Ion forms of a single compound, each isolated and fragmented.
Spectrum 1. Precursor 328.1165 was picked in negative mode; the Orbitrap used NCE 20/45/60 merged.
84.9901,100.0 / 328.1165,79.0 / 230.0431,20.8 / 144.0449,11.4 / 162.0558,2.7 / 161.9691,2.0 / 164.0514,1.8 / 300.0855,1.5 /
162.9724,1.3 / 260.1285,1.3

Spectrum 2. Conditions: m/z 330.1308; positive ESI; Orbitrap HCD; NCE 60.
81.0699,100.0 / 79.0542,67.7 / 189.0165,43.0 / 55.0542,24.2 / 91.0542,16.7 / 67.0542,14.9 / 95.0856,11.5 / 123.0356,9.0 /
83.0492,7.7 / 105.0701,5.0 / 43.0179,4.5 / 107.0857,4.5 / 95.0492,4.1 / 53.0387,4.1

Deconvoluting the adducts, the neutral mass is 329.1238 from 328.1165 as [M-H]-; 329.1235 from 330.1308 as [M+H]+.
- Suggest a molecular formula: C16H18F3NO3
- Assign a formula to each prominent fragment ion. from the [M+H]+ precursor, 189.0165 C8H4F3O2+; 91.0542 C7H7+; 81.0699 C6H9+; 79.0542 C6H7+; 55.0542 C4H7+
- Proposed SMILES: O=C(NC1CCC12CCOCC2)c1cccc(OC(F)(F)F)c1
